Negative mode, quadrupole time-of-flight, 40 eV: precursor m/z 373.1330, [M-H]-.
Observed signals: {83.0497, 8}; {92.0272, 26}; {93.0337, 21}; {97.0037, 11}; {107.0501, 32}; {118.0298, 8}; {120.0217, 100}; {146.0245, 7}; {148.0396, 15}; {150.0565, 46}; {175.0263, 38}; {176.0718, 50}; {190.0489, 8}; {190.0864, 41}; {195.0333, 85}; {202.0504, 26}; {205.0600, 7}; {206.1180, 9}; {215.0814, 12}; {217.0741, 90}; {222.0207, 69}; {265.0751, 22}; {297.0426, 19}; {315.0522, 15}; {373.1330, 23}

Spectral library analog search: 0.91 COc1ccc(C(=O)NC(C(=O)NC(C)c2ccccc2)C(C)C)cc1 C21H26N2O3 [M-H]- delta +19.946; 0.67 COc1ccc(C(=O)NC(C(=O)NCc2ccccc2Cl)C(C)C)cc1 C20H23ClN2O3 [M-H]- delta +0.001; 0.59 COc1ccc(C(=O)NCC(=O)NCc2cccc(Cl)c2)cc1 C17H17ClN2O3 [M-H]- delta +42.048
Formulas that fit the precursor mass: C20H23ClN2O3 (+1.5 ppm), C15H28F2O4S2 (+1.5 ppm), C18H20ClFN6 (-5.1 ppm), C13H26O12 (-5.7 ppm); 107 CHNOPSFCl formulas within 10 ppm
Suggest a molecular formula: C20H23ClN2O3
Determine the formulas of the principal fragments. 195.0333 C9H8ClN2O-; 190.0864 C11H12NO2-; 176.0718 C10H10NO2-; 150.0565 C8H8NO2-; 107.0501 C7H7O-
In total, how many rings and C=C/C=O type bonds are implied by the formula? 10
Which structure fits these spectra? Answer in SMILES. COc1ccc(C(=O)NC(C(=O)NCc2cccc(Cl)c2)C(C)C)cc1
